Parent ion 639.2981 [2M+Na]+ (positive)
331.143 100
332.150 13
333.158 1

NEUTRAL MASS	308.1536
FORMULA	C16H21FN2O3
INSTRUMENT	Bruker timsTOF Pro 2
COLLISION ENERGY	40 eV
CCS	255.7
